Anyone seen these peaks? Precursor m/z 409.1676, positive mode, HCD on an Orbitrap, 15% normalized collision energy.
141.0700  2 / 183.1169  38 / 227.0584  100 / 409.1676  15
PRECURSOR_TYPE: [M+H]+
Monoisotopic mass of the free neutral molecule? 408.1605
Which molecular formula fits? C24H25ClN2O2
Exercise: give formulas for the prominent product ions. 227.0584 C10H12ClN2O2+; 183.1169 C14H15+
Enter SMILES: CC(C)(Cc1ccc2ccccc2c1)NCC(O)COc1cccc(Cl)c1C#N
